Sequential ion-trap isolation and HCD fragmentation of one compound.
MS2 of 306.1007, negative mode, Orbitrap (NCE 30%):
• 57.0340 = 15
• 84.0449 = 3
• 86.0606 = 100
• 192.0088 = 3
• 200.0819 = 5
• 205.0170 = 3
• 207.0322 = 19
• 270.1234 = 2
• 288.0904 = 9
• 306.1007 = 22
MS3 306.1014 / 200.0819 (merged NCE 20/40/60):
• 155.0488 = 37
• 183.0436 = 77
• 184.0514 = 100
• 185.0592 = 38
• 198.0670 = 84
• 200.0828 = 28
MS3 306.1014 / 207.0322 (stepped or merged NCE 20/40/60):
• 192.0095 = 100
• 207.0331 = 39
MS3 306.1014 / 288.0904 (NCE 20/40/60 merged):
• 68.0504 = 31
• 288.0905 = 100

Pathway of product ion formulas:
C15H17ClN3O2-, minus C5H9NO gives C10H8ClN2O-
C15H17ClN3O2-, minus H2O gives C15H15ClN3O-
Which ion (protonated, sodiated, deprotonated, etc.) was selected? [M-H]-
Elemental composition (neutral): C15H18ClN3O2
Output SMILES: COc1ccc2ncc(Cl)c(NCC(C)(C)C(N)=O)c2c1
